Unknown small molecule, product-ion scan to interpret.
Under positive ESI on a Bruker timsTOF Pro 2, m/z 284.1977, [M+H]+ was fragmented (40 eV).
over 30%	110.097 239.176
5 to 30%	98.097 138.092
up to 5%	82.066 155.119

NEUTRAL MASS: 283.1896
PRECURSOR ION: C14H26N3O3+
FRAGMENTS: 239.176 C13H23N2O2+; 110.097 C7H12N+; 98.097 C6H12N+
NEUTRAL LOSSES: CH3NO (formamide (or NH3 + CO)) to 239.176
FORMULA: C14H25N3O3
RDBE: 4
GROUPS: amide; tertiary amine; piperidine
SMILES: O=C(N)C1(C)CCCCN1CC(=O)NC1CCOCC1
